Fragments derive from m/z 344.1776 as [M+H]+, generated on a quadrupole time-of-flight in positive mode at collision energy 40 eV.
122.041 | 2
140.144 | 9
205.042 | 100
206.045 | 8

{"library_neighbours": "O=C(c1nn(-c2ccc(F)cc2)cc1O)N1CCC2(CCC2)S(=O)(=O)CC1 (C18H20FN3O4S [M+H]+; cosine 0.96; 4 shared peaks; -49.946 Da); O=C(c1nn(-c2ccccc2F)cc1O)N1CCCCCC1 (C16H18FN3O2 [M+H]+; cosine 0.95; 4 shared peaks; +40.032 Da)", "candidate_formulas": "C10H25N5O8 (0.0 ppm), C19H22FN3O2 (+2.1 ppm), C16H26ClF4N (+3.9 ppm), C11H27ClFN7S (-5.2 ppm), C12H27FN3O5P (+9.0 ppm); 46 CHNOPSFCl formulas within 10 ppm", "formula": "C19H22FN3O2", "fragments": "205.042 C10H6FN2O2+, 140.144 C9H18N+", "groups": "amide; benzene ring; pyrrolidine; pyrazole; aryl fluoride", "smiles": "CC1(C)CN(C(=O)c2nn(-c3cccc(F)c3)cc2O)C2CCCC21", "name": "rac-3-[(3aR,6aR)-3,3-dimethyl-octahydrocyclopenta[b]pyrrole-1-carbonyl]-1-(3-fluorophenyl)-1H-pyrazol-4-ol"}
